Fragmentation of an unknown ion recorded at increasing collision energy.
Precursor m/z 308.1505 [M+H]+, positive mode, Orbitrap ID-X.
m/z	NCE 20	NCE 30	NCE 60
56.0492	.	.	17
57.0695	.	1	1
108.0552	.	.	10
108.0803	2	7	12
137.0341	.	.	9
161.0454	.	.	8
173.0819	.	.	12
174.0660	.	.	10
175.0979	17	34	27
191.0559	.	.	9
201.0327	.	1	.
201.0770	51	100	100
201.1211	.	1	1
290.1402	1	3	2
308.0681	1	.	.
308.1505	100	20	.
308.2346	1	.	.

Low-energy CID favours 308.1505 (C17H18N5O+), whereas high-energy CID favours 201.0770 (C10H9N4O+).
- Annotate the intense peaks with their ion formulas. 201.0770 C10H9N4O+; 175.0979 C9H11N4+; 173.0819 C9H9N4+; 108.0803 C7H10N+
- Proposed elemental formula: C17H17N5O
- Connectivity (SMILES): Cc1ccc(NC(=O)Nc2cccn3nc(C4CC4)nc23)cc1
- Name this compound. 3-{2-CYCLOPROPYL-[1,2,4]TRIAZOLO[1,5-A]PYRIDIN-8-YL}-1-(4-METHYLPHENYL)UREA
